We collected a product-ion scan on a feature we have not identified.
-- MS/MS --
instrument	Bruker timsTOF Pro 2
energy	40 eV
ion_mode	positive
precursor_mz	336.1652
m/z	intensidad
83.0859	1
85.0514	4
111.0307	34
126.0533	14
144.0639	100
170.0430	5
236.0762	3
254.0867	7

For [M+H]+ the neutral molecule weighs 336.1652 - 1.0073 = 335.1579.
Elemental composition C13H20F3N5O2 (+3.0 ppm, RDBE 5), picked from 33 formulas within 10 ppm.
Explaining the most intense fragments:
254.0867 C7H11F3N5O2+, loss of C6H10
170.0430 C5H7F3NO2+, loss of C8H14N4
144.0639 C4H9F3NO+, loss of C9H12N4O
126.0533 C4H7F3N+, loss of C9H14N4O2
111.0307 C3H3N4O+, loss of C10H18F3NO
85.0514 C2H5N4+, loss of C11H16F3NO2
Give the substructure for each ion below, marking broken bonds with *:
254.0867 *n1cnc(NC(=O)N(C)CC(O)C(F)(F)F)n1
170.0430 *C(=O)N(C)CC(O)C(F)(F)F
144.0639 *N(C)CC(O)C(F)(F)F
126.0533 *C(CN(*)C)C(F)(F)F
Our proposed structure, CN(CC(O)C(F)(F)F)C(=O)Nc1ncn(C2CCCCC2)n1, matches the formula C13H20F3N5O2.
